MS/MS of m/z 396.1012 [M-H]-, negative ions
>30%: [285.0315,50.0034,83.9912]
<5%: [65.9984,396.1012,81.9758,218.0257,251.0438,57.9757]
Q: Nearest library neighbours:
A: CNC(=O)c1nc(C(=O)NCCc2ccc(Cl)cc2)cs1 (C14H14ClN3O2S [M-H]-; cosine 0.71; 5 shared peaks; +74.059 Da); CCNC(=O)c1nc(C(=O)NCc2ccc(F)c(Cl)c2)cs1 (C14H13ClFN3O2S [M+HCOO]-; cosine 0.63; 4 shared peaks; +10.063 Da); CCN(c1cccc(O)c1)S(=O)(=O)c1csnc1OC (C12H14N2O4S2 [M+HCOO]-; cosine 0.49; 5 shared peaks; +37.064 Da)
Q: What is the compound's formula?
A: C18H18F3N3O2S
Q: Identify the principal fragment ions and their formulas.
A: 285.0315 C12H8F3N2OS-; 83.9912 C3H2NS-; 50.0034 C3N-
Q: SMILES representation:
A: O=C(NCc1cccc(C(F)(F)F)c1)c1csc(C(=O)NC2CCCC2)n1
Q: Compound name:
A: N2-CYCLOPENTYL-N4-{[3-(TRIFLUOROMETHYL)PHENYL]METHYL}-1,3-THIAZOLE-2,4-DICARBOXAMIDE
Q: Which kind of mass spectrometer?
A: Orbitrap ID-X, MSn scans merged into one pseudo-MS2
Q: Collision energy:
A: merged NCE 15/20/40/60
